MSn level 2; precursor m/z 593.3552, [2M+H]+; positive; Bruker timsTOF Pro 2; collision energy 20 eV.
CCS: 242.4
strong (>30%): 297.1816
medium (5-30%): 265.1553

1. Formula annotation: C15H24N2O4
2. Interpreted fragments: 297.1816 C15H25N2O4+, 265.1553 C14H21N2O3+
3. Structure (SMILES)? COC(=O)CCC1NC(=O)C(CC2CCCC2)CNC1=O
